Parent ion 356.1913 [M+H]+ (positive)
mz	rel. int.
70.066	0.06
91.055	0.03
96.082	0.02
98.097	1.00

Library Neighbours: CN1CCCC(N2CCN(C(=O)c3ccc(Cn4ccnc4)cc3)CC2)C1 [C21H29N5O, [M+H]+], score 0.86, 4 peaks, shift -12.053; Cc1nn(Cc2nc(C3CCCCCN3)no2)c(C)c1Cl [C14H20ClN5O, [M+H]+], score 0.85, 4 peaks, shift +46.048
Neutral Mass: 355.1831
Formula: C19H25N5S
Precursor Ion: C19H26N5S+
Fragments: 98.097 C6H12N+; 70.066 C4H8N+
Smiles: N#CCCCSc1nnc(CN2CCCCC2)n1Cc1ccccc1
Instrument: Bruker timsTOF Pro 2
Collision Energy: 60 eV
Ccs: 181.3
